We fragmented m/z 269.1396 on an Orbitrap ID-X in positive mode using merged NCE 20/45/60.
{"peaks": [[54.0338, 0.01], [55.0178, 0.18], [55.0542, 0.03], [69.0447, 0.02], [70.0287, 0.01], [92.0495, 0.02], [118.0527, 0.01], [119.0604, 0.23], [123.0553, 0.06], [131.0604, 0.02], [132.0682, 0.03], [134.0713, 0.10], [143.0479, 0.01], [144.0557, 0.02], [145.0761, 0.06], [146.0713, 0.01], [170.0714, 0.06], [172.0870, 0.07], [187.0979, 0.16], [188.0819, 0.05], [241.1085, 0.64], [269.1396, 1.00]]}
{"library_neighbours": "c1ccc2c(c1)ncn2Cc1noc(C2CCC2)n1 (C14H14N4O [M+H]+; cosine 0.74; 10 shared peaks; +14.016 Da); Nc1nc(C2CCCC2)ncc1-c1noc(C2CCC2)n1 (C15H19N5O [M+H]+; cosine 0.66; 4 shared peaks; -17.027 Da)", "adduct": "[M+H]+", "formula": "C15H16N4O", "fragments": "241.1085 C13H13N4O+, 187.0979 C10H11N4+, 145.0761 C9H9N2+, 132.0682 C8H8N2+, 123.0553 C6H7N2O+, 119.0604 C7H7N2+", "groups": "benzene ring, imidazole", "smiles": "c1ccc2c(c1)ncn2CCc1noc(C2CCC2)n1"}
